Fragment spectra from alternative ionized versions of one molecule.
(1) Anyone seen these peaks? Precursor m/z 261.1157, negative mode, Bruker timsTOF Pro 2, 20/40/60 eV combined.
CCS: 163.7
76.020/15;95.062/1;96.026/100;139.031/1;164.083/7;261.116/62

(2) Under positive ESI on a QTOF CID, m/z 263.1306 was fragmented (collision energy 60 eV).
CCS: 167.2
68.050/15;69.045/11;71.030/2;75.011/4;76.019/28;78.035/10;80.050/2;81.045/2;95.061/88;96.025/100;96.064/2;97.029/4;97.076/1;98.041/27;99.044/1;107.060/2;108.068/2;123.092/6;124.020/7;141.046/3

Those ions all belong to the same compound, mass 262.1230 from 261.1157 as [M-H]-, 262.1233 from 263.1306 as [M+H]+.
{"formula": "C13H15FN4O", "fragments": "from the [M+H]+ precursor, 98.041 C5H5FN+, 96.025 C5H3FN+, 95.061 C5H7N2+, 76.019 C5H2N+, 69.045 C3H5N2+", "smiles": "CCn1cc(C(C)NC(=O)c2cncc(F)c2)cn1"}
